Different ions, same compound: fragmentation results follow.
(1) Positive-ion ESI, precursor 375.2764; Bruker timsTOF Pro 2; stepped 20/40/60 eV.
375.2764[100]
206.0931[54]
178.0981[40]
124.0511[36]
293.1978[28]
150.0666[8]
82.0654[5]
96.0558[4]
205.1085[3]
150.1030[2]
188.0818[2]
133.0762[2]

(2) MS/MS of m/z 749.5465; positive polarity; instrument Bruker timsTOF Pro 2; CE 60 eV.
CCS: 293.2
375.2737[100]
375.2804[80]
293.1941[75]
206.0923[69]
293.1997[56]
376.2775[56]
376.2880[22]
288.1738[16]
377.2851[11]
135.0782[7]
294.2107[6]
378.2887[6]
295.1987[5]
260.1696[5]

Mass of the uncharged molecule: 374.2691 from 375.2764 as [M+H]+, 374.2696 from 749.5465 as [2M+H]+.
1. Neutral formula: C21H34N4O2
2. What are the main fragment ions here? from the [M+H]+ precursor, 293.1978 C15H25N4O2+; 206.0931 C10H12N3O2+; 178.0981 C9H12N3O+; 150.0666 C7H8N3O+; 124.0511 C5H6N3O+
3. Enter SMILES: n1c(OCC2CCCC2)cncc1N1CCC(C(=O)NC(C)C(C)C)CC1
